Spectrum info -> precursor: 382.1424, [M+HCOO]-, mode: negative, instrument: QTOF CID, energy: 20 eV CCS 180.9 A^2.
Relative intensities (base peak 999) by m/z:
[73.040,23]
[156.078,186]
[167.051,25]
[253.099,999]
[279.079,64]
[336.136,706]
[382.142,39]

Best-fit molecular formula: C16H20FN3O4. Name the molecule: 2-[(cyclopropylcarbamoyl)amino]-N-[2-(6-fluoro-2,4-dihydro-1,3-benzodioxin-8-yl)ethyl]acetamide. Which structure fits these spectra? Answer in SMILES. O=C(CNC(=O)NC1CC1)NCCc1cc(F)cc2c1OCOC2.
